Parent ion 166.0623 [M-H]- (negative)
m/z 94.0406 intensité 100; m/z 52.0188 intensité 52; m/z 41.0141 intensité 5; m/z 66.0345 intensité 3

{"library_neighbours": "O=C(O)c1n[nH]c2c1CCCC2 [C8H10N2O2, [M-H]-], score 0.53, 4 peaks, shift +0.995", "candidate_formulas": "C7H9N3O2 (+0.6 ppm)", "formula": "C7H9N3O2", "smiles": "c12ncnn1C(C(=O)O)CCC2", "instrument": "Orbitrap ID-X", "collision_energy": "NCE 60%"}
